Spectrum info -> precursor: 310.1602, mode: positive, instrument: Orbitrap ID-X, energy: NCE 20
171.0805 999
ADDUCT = [M+H]+
NEUTRAL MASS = 309.1529
FORMULA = C20H20FNO
PRECURSOR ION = C20H21FNO+
SMILES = c1cccc2ccc(OC)c(CNCCc3ccccc3F)c12
